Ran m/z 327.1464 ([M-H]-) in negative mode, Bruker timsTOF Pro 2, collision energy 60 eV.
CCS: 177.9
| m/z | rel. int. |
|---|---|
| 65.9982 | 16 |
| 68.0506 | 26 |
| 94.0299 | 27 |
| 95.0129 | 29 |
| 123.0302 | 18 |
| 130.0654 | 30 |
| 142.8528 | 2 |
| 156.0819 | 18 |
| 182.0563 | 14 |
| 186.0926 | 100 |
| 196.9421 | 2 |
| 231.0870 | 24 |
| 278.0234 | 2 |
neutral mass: 328.1535
formula: C17H20N4O3
precursor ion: C17H19N4O3-
groups: carboxylic acid; amide; benzene ring
smiles: CCn1nncc1C(=O)NCC1CCCc2ccc(C(=O)O)cc21
